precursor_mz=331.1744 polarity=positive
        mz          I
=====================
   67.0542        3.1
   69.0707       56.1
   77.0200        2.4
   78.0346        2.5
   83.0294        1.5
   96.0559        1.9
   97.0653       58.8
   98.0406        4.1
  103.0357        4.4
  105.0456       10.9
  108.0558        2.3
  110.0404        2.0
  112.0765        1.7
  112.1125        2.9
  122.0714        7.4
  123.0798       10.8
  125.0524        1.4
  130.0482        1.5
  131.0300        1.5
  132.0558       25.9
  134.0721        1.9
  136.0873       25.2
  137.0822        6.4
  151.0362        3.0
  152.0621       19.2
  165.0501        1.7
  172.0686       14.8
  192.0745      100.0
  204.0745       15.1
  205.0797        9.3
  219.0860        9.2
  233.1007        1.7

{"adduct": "[M+H]+", "formula": "C15H21F3N4O", "fragments": "192.0745 C7H9F3N3+, 136.0873 C7H10N3+, 132.0558 C7H6N3+, 97.0653 C6H9O+, 69.0707 C5H9+", "smiles": "CCC1(C(=O)N(C)Cc2nnc3n2CCCC3C(F)(F)F)CC1", "instrument": "Bruker timsTOF Pro 2", "collision_energy": "60 eV", "ccs": "172.4"}
